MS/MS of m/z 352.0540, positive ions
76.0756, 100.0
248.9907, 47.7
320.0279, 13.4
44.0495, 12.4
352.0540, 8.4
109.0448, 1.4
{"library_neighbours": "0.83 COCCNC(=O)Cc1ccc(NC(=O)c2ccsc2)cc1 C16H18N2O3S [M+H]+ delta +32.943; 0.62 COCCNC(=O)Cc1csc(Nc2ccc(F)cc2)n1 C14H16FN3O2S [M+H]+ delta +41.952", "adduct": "[M+H]+", "formula": "C16H18BrNO3", "precursor_ion": "C16H19BrNO3+", "class": "Benzenoids > Naphthalenes", "smiles": "COCCNC(=O)Cc1c(OC)ccc2cc(Br)ccc12", "instrument": "Orbitrap ID-X", "collision_energy": "20% (normalized)"}
